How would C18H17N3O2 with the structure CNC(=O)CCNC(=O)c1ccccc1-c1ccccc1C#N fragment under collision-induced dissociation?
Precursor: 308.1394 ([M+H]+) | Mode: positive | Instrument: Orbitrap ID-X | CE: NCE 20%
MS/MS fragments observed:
m/z 86.0600, intensity 0.14
m/z 205.0764, intensity 0.05
m/z 206.0603, intensity 1.00
m/z 223.0870, intensity 0.12
m/z 235.0871, intensity 0.03
m/z 277.0976, intensity 0.74
